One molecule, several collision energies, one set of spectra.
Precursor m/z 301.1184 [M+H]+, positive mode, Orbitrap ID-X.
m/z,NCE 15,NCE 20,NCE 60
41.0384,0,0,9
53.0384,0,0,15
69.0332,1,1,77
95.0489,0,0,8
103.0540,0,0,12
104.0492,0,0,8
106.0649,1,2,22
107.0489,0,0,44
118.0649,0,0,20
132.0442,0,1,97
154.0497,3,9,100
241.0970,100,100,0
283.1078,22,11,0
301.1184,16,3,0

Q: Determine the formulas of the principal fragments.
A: 283.1078 C16H15N2O3+; 241.0970 C14H13N2O2+; 132.0442 C8H6NO+; 118.0649 C8H8N+; 106.0649 C7H8N+; 103.0540 C8H7+
Q: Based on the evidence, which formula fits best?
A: C16H16N2O4
Q: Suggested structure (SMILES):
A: O=C(O)CCc1ccc(NC(=O)c2cc(C3CC3)on2)cc1
Q: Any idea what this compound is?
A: 3-[4-(5-cyclopropyl-1,2-oxazole-3-amido)phenyl]propanoic acid
